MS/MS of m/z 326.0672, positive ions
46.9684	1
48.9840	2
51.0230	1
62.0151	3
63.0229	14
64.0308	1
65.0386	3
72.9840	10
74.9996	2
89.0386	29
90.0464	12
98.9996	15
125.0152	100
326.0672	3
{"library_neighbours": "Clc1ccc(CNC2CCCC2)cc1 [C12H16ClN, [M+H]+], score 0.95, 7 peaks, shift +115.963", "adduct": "[M+H]+", "candidate_formulas": "C10H17ClFN5S2 (+0.4 ppm), C15H11ClF3N3 (+1.7 ppm), C13H8ClN9 (+2.5 ppm), C7H15ClF3N5O2S (+3.7 ppm), C15H13F2NO3S (+4.6 ppm); 37 CHNOPSFCl formulas within 5 ppm", "formula": "C15H11ClF3N3", "fragments": "125.0152 C7H6Cl+; 89.0386 C7H5+", "class": "Benzimidazoles", "smiles": "Nc1nc2cc(C(F)(F)F)ccc2n1Cc1ccc(Cl)cc1", "instrument": "Orbitrap ID-X, MSn scans merged into one pseudo-MS2", "collision_energy": "NCE 20/30/40/60 merged"}
